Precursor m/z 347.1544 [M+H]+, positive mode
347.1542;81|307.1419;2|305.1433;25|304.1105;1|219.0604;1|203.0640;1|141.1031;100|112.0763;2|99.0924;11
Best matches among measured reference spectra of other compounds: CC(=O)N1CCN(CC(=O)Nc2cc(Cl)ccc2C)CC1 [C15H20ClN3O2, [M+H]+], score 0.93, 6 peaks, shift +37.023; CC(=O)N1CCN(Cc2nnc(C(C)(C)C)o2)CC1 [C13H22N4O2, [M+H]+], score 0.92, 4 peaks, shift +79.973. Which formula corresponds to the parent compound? C17H22N4O2S. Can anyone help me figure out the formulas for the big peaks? 305.1433 C15H21N4OS+; 141.1031 C7H13N2O+; 99.0924 C5H11N2+. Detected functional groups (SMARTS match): amide, tertiary amine, benzene ring, piperazine, thiazole. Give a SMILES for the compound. CC(=O)N1CCN(CC(=O)NCCc2nc3ccccc3s2)CC1. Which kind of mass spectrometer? Bruker timsTOF Pro 2. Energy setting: 20 eV. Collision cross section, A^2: 183.8.
